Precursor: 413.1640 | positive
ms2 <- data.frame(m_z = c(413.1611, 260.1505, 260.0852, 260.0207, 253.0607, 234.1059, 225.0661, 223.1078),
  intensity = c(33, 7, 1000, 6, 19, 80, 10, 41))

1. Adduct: [M+H]+
2. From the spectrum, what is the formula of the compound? C21H24N4O3S
3. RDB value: 12
4. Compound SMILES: c1ccc(NC(=O)NCCn2nc(-c3ccsc3)cc2C2CC2)c(OC)c1OC
5. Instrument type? Orbitrap ID-X
6. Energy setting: NCE 20%
